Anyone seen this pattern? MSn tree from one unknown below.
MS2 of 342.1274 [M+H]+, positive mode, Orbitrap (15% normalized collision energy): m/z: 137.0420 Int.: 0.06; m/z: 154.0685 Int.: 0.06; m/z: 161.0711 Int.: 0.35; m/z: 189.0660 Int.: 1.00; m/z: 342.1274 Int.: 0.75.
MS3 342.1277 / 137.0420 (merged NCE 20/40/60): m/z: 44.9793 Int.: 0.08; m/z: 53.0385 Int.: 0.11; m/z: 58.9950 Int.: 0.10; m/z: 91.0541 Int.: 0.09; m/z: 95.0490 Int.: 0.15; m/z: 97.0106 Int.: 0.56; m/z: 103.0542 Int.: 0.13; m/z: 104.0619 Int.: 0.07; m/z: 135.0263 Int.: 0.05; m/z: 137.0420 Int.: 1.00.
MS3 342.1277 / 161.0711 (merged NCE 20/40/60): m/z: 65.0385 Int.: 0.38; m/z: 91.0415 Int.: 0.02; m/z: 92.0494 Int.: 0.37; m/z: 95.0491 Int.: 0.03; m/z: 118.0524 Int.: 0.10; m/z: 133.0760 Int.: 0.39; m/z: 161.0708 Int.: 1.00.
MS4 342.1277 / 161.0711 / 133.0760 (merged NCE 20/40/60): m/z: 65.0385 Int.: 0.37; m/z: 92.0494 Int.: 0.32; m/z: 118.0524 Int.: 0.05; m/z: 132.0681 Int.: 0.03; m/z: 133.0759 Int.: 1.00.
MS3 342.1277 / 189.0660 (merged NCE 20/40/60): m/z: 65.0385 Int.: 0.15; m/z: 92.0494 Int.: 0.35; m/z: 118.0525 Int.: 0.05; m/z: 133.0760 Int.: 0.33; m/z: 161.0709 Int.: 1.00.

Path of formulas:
C18H20N3O2S+, minus C10H11N3O2 gives C8H9S+
C18H20N3O2S+, minus C9H11NOS gives C9H9N2O+, minus CO gives C8H9N2+
C18H20N3O2S+, minus C8H11NS gives C10H9N2O2+
So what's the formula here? C18H19N3O2S. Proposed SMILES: Cn1c(=O)n(CC(=O)N2CCCC2c2ccsc2)c2ccccc21.
